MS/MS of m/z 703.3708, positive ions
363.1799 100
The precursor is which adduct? [2M+Na]+
So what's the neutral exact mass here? 340.1899
Chemical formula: C19H24N4O2
Major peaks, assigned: 363.1799 C19H24N4NaO2+
Calculate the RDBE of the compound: 10
Which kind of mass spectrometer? Bruker timsTOF Pro 2
Which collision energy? 20 eV
CCS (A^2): 269.5
